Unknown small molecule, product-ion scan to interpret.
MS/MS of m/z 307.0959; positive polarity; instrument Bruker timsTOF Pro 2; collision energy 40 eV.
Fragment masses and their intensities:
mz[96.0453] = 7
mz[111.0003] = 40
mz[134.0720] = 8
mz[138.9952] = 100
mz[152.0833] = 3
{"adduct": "[M+H]+", "formula": "C14H15ClN4O2", "smiles": "O=C(NCc1nnc(C2CCCO2)[nH]1)c1cccc(Cl)c1"}
